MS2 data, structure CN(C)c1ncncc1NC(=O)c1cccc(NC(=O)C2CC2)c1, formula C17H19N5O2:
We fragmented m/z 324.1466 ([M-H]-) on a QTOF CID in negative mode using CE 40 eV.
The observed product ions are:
mz = 84.0463, 92.0508, 148.0389, 149.0467, 159.0681, 160.0766, 211.0627, 252.0777, 256.1208, 282.0990, 291.1121, 324.1477
intensity = 27, 27, 13, 25, 9, 100, 28, 12, 54, 15, 9, 83
